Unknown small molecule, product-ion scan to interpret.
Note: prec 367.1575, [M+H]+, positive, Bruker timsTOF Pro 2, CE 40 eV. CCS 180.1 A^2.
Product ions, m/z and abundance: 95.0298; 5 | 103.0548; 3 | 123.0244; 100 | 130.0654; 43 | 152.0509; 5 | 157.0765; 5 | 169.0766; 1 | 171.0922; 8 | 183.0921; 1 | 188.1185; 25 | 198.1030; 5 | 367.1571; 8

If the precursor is [M+H]+, then M = 367.1575 - 1.0073 = 366.1502 Da.
Accurate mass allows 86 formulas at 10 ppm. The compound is C20H19FN4O2 (+2.8 ppm, 13 rings plus double bonds).
What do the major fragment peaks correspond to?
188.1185 C11H14N3+, loss of C9H6FNO2
171.0922 C11H11N2+, loss of C9H9FN2O2
130.0654 C9H8N+, loss of C11H12FN3O2
123.0244 C7H4FO+, loss of C13H16N4O
95.0298 C6H4F+, loss of C14H16N4O2
Annotation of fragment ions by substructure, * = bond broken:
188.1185 *NCc1ccccc1-n1ccnc1C
171.0922 *Cc1ccccc1-n1ccnc1C
123.0244 *C(=O)c1ccccc1F
95.0298 *c1ccccc1F
Identified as Cc1nccn1-c1ccccc1CNC(=O)CNC(=O)c1ccccc1F (molecular formula C20H19FN4O2).
